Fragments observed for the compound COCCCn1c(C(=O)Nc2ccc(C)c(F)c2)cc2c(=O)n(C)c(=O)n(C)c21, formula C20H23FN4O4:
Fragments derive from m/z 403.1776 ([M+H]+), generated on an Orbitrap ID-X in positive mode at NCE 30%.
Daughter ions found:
m/z, intensidad
71.049, 0.06
73.065, 0.02
195.113, 0.18
220.108, 0.03
224.066, 0.06
250.118, 0.05
252.134, 1.00
296.124, 0.07
313.109, 0.04
403.177, 0.17
